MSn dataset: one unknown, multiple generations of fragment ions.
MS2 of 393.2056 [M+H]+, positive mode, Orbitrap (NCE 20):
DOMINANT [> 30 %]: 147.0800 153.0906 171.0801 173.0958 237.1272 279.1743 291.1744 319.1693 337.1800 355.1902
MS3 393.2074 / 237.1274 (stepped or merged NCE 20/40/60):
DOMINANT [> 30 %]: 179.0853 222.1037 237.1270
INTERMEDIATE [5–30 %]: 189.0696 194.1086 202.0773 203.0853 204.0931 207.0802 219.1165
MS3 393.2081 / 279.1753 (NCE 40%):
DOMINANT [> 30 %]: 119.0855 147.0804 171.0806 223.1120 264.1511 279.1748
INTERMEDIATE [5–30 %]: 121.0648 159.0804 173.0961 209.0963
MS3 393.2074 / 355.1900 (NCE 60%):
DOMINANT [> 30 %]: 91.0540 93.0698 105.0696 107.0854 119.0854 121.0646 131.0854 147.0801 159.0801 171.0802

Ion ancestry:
C22H30FO5+, minus C5H13FO4 gives C17H17O+
C22H30FO5+, minus C5H6O3 gives C17H24FO2+
C22H30FO5+, minus FH3O gives C22H27O4+
formula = C22H29FO5
smiles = O=C(CO)C1(O)C(C)CC2C3CCC4=CC(=O)C=CC4(C)C3(F)C(O)CC21C
